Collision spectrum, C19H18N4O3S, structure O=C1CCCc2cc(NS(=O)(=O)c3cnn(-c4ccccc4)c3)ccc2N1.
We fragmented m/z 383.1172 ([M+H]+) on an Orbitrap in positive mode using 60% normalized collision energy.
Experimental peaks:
LARGE at m/z 131.0727,176.0944,145.0758,130.0649,147.0915,132.0805.
MEDIUM at m/z 158.0837,209.0380,118.0648,144.0680,132.0680,175.0869,147.0551,157.0757,133.0757,117.0570,121.0759,103.0538,148.0996,115.0541.
